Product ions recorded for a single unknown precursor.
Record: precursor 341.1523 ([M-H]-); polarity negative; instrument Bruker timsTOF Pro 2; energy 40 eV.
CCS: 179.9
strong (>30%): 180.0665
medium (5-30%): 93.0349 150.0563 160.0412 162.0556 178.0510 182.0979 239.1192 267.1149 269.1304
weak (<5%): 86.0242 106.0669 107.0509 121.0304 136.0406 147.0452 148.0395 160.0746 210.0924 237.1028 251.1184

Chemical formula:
C19H22N2O4
Predicted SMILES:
Cc1cccc(NC(=O)C(C)Oc2cccc(C(=O)NCCO)c2)c1
